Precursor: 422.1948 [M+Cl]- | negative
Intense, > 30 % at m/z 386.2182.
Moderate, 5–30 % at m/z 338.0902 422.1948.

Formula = C20H29N5O3
Class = Diazinanes / Piperazines
Name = urapidil
Smiles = COc1ccccc1N1CCN(CCCNc2cc(=O)n(C)c(=O)n2C)CC1
Instrument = Orbitrap ID-X
Collision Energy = NCE 15
